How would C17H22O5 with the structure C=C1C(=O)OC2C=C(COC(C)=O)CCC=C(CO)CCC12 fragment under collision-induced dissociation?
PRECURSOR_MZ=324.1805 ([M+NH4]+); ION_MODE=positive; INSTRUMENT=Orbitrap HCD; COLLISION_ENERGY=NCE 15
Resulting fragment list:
143.0858 8 C11H11+
171.1171 73 C13H15+
173.1329 13 C13H17+
181.1016 14 C14H13+
183.1172 100 C14H15+
185.1328 8 C14H17+
199.1122 26 C14H15O+
201.1278 23 C14H17O+
211.1121 43 C15H15O+
217.1228 77 C14H17O2+
229.1227 94 C15H17O2+
247.1332 14 C15H19O3+
